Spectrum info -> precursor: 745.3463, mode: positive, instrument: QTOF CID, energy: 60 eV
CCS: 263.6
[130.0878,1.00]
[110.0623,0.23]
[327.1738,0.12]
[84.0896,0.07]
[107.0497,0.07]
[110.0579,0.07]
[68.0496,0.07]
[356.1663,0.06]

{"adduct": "[2M+H]+", "neutral_mass": "372.1685", "formula": "C20H24N2O5", "precursor_ion": "C40H49N4O10+", "diagnostic_ions": "107.0497 = hydroxybenzyl", "smiles": "Cc1noc(C)c1COc1ccc(CC(=O)N2CCCCC2C(=O)O)cc1", "name": "1-(2-{4-[(3,5-dimethyl-1,2-oxazol-4-yl)methoxy]phenyl}acetyl)piperidine-2-carboxylic acid"}
